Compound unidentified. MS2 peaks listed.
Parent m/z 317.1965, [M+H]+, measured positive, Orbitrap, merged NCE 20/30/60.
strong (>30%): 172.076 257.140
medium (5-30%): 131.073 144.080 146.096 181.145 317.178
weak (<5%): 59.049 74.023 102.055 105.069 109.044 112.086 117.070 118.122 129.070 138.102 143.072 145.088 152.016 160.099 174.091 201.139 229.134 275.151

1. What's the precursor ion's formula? C17H25N4O2+
2. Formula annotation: C17H24N4O2
3. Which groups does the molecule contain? amide; benzene ring
4. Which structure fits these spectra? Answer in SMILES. Cc1ccc(-n2cc(C(=O)NCCCOC(C)C)nn2)cc1C
